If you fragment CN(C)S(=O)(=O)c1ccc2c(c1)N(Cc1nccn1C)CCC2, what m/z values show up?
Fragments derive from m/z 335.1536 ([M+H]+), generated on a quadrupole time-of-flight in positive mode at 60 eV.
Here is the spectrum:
tall (>30%): m/z 95.060
medium (5-30%): m/z 145.089	144.081	171.092
short (<5%): m/z 130.066	198.103	170.083	210.103
